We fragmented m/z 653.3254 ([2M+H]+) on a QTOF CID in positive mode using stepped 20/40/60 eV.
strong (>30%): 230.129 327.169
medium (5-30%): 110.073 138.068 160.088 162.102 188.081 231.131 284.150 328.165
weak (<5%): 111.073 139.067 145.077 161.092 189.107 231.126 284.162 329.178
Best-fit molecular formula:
C15H18N8O
Q: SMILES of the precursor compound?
Cc1ccc(NC(=O)CCCn2cncn2)cc1-n1nnnc1C
